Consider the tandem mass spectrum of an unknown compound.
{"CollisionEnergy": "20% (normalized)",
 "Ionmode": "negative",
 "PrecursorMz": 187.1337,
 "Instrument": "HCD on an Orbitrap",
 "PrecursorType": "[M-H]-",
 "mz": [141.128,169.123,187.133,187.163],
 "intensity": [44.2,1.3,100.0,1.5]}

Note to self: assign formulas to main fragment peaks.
141.128 C9H17O-
Peak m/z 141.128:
C9H17O-
From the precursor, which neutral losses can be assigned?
CH2O2 (formic acid (or H2O + CO)) to 141.128
Write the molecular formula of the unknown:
C10H20O3
Determine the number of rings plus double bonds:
1
Please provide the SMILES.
CCCCCCCCC(O)C(=O)O
Name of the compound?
hydroxydecanoic acid
